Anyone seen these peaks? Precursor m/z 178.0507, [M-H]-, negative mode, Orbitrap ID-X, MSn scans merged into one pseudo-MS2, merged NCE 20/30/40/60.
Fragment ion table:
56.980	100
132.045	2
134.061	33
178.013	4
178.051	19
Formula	C9H9NO3
Fragments	134.061 C8H8NO-
Rdbe	6
Np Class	Amino acids and Peptides; Small peptides
Groups	carboxylic acid; amide; benzene ring
Smiles	O=C(O)CNC(=O)c1ccccc1
Name	Hippuric acid
Reported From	Homo sapiens
